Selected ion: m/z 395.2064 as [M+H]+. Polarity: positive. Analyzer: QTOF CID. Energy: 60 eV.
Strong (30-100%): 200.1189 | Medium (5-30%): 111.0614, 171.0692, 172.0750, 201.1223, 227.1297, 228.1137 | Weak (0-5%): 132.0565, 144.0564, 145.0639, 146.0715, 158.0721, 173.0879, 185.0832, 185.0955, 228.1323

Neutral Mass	394.1980
Precursor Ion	C20H26F3N4O+
Formula	C20H25F3N4O
Smiles	Cc1cc(C(=O)NC2CCCC(C(F)(F)F)C2)c2nc3n(c2n1)CCCCC3
